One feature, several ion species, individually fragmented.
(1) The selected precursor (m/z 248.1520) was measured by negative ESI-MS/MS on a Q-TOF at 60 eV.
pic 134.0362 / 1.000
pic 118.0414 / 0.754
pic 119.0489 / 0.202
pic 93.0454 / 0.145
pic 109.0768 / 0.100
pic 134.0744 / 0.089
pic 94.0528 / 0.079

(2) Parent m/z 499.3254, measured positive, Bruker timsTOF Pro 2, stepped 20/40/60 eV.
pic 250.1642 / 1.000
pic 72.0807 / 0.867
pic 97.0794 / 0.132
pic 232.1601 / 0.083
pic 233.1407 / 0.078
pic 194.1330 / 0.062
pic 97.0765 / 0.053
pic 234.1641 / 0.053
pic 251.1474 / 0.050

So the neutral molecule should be 249.1593 from 248.1520 as [M-H]-; 249.1591 from 499.3254 as [2M+H]+.
formula: C12H19N5O
fragments: from the [2M+H]+ precursor, 250.1642 C12H20N5O+; 233.1407 C12H17N4O+; 97.0765 C5H9N2+; 72.0807 C4H10N+
smiles: CC(C)c1cc(-c2nc(C(N)C(C)C)no2)n[nH]1
